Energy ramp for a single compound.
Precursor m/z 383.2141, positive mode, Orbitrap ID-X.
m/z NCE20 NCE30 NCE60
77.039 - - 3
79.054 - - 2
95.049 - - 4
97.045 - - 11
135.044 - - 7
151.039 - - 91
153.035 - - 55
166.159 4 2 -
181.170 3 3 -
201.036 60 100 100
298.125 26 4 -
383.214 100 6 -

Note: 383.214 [C20H29F2N2O3+] is the top peak at low CE, replaced by 201.036 [C9H7F2O3+] once the energy is high.
adduct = [M+H]+
formula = C20H28F2N2O3
smiles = C1(N2CCCCC2)CCC(NCc2cc3c(cc2OC(F)F)OCO3)CC1
